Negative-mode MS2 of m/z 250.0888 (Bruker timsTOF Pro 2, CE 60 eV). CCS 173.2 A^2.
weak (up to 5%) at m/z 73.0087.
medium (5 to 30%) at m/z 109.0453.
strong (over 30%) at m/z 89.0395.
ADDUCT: [M-H]-
NEUTRAL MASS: 251.0958
CANDIDATE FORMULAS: C13H14FNO3 (+1.2 ppm), C10H15F2NO4 (-3.3 ppm), C8H18ClN5S (-4.3 ppm), C16H13NO2 (+5.8 ppm), C11H11F2N5 (-8.7 ppm); 16 CHNOPSFCl formulas within 10 ppm
FORMULA: C13H14FNO3
FRAGMENTS: 109.0453 C7H6F-; 89.0395 C7H5-
SMILES: Cc1ccc(C(=O)N2CCC(C(=O)O)C2)c(F)c1
